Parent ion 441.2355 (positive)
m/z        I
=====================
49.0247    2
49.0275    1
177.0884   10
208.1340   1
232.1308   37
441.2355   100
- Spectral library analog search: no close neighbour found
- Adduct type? [M+H]+
- Candidate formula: C21H28N8O3
- What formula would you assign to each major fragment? 232.1308 C10H14N7+; 177.0884 C7H9N6+
- Resolved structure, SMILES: COc1ccc(CCNC(=O)CN2CCN(c3ncnc4c3nnn4C)CC2)cc1OC
- MS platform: Orbitrap ID-X
- Which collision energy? NCE 20
